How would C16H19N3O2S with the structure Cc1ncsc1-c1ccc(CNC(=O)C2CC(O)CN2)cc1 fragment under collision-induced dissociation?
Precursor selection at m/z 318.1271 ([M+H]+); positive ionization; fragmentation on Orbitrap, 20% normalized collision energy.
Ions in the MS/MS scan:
86.0600;224,188.0528;999,205.0795;125,318.1270;419
